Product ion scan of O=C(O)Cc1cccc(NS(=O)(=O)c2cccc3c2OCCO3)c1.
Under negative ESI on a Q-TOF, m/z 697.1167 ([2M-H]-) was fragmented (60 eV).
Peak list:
134.0374; 8 "C8H6O2-" / 135.0448; 4 "C8H7O2-" / 150.0330; 17 / 196.0768; 3 / 197.9992; 4 "C8H6O4S-" / 199.0073; 8 "C8H7O4S-" / 240.1034; 10 / 278.0495; 7 "C13H12NO4S-" / 304.0656; 100 "C15H14NO4S-"
Ion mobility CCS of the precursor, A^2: 238.1
